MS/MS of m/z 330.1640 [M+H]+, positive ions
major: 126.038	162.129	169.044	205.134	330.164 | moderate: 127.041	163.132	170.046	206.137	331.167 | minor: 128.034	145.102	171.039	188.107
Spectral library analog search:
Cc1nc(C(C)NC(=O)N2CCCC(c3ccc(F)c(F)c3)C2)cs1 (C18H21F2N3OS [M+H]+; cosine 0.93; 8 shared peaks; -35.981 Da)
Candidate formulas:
C14H26ClF2NO3 (-0.6 ppm), C18H23N3OS (+1.6 ppm), C10H22ClF2N7O (+7.5 ppm), C9H22F2N7O2P (+8.1 ppm); 39 CHNOPSFCl formulas within 10 ppm
Which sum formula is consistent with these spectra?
C18H23N3OS
Substructures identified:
urea, benzene ring, pyrrolidine, thiazole
SMILES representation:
Cc1nc(C(C)NC(=O)N2CCC(Cc3ccccc3)C2)cs1
Instrument:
Bruker timsTOF Pro 2
Energy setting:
20 eV
CCS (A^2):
182.0
